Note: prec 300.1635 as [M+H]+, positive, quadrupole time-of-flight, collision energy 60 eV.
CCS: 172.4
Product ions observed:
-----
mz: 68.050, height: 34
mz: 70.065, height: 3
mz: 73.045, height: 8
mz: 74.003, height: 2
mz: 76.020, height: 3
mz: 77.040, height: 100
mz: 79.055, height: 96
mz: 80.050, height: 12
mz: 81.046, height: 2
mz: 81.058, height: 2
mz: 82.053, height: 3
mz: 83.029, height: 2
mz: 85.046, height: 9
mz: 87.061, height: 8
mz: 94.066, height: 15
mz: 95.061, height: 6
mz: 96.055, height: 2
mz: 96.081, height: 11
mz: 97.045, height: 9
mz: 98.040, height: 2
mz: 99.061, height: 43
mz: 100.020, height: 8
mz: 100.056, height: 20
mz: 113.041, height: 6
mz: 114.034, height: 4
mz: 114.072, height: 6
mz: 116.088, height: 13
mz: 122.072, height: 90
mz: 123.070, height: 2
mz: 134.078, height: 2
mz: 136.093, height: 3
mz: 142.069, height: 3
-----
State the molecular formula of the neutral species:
C13H19F2N5O
Propose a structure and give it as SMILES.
CC1CN(C(=O)NCc2nc(C3CC3)n[nH]2)CCC1(F)F
Name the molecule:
N-[(3-cyclopropyl-1H-1,2,4-triazol-5-yl)methyl]-4,4-difluoro-3-methylpiperidine-1-carboxamide
